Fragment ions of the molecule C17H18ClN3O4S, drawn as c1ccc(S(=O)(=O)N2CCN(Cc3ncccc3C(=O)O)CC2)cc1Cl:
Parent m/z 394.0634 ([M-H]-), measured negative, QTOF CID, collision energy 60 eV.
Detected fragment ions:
63.963; 22 <O2S-> | 92.051; 26 <C6H6N-> | 111.001; 515 <C6H4Cl-> | 117.047; 31 | 126.011; 68 | 126.995; 88 | 174.963; 1000 <C6H4ClO2S-> | 189.974; 157 <C6H5ClNO2S->
Ion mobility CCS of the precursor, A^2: 180.8
